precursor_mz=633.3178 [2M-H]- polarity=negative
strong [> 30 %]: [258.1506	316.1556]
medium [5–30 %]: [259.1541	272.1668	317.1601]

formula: C18H23NO4
smiles: Cc1cc(OCC(=O)O)ccc1NC(=O)CC1CC2CCC1C2
instrument: Bruker timsTOF Pro 2
collision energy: 40 eV
ccs: 254.6
